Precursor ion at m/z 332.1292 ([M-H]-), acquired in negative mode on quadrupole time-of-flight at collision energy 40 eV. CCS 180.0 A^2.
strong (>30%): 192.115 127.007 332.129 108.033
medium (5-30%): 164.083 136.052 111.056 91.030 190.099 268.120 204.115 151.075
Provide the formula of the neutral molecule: C16H20ClN5O
Suggested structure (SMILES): CN(C)C(=O)c1c[nH]nc1C1CCCN(c2ccncc2Cl)C1
